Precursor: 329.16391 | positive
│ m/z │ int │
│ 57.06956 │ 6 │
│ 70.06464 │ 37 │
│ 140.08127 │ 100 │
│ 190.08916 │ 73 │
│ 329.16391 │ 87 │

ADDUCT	[M+H]+
CANDIDATE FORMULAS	C14H24N4O3S (-0.8 ppm), C15H25N2O4P (+4.4 ppm), C14H27ClF2N2S (+4.5 ppm); 20 CHNOPSFCl formulas within 5 ppm
FORMULA	C14H24N4O3S
SMILES	c1(OC2CCN(S(=O)(=O)CCCC)C2)ccc(N(C)C)nn1
INSTRUMENT	Orbitrap ID-X
COLLISION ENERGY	NCE 20
